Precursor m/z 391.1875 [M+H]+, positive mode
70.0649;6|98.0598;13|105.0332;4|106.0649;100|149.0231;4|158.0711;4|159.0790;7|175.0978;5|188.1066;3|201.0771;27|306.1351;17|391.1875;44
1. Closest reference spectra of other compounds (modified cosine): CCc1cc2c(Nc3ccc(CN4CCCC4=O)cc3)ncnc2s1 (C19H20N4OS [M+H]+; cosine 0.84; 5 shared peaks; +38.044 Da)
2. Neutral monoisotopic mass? 390.1804
3. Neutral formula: C21H22N6O2
4. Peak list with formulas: 306.1351 C17H16N5O+, 201.0771 C10H9N4O+, 175.0978 C9H11N4+, 159.0790 C9H9N3+, 158.0711 C9H8N3+, 106.0649 C7H8N+, 98.0598 C5H8NO+, 70.0649 C4H8N+
5. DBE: 14
6. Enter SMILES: O=C(NCc1ccc(-n2ccnc2)nc1)Nc1ccc(CN2CCCC2=O)cc1
7. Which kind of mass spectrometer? Orbitrap ID-X
8. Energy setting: NCE 20/30/60 merged
